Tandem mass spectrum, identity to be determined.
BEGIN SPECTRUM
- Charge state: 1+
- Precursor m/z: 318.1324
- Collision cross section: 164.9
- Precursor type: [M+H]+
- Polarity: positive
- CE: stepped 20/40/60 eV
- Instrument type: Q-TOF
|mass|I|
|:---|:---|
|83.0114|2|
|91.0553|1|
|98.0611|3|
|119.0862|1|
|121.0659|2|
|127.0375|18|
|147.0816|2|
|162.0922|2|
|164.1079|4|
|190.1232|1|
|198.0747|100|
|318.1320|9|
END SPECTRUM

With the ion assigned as [M+H]+, the free molecule has mass 318.1324 - 1.0073 = 317.1251.
Accurate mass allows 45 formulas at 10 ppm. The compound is C15H18F3NO3 (+3.9 ppm, 6 rings plus double bonds).
Identify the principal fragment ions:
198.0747 C7H11F3NO2+, loss of C8H8O
127.0375 C4H6F3O+, loss of C11H13NO2
98.0611 C5H8NO+, loss of C10H11F3O2
Bond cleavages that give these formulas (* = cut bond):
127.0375 *C(C)OCC(F)(F)F
Result: 1-(7-methyl-2,3,4,5-tetrahydro-1,4-benzoxazepin-4-yl)-2-(2,2,2-trifluoroethoxy)propan-1-one | C15H18F3NO3 | c12ccc(C)cc1CN(C(=O)C(C)OCC(F)(F)F)CCO2
